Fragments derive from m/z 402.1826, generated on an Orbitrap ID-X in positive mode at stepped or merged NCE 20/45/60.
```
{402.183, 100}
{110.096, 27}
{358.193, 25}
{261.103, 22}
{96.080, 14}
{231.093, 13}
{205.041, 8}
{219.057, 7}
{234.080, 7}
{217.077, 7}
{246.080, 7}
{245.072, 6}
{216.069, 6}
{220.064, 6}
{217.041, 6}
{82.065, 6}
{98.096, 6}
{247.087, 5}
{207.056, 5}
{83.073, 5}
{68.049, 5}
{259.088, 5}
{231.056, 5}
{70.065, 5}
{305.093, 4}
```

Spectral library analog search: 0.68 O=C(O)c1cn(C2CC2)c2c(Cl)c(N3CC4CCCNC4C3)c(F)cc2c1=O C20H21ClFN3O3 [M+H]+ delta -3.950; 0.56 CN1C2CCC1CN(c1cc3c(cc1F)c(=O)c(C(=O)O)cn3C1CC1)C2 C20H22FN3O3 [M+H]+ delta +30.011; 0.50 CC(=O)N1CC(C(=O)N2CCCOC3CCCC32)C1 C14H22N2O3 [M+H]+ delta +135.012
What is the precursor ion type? [M+H]+
Assigned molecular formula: C21H24FN3O4
Losses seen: CO2 (carbon dioxide) to 358.193
Structure, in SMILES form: COc1c(N2CC3CCCNC3C2)c(F)cc2c(=O)c(C(=O)O)cn(C3CC3)c12
Identity: Moxifloxacin
